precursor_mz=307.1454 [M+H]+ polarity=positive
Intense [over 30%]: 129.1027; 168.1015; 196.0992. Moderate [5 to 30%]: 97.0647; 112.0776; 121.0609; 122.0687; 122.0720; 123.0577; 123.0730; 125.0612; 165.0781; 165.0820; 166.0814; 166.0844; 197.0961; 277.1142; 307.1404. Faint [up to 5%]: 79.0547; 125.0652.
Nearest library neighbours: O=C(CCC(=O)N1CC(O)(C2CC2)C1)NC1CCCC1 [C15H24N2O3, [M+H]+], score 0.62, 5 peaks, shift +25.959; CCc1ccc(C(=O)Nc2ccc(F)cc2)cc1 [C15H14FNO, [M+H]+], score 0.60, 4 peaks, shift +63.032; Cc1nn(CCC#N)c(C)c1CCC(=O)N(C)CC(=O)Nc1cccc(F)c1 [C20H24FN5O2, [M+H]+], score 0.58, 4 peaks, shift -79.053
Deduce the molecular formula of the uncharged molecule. C16H19FN2O3
Identify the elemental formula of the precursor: C16H20FN2O3+
Structure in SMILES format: CN(CC(=O)Nc1cccc(F)c1)C(=O)C1CC2CCC1O2
Which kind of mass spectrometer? Bruker timsTOF Pro 2
Energy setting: 20 eV
Collision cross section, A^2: 169.6
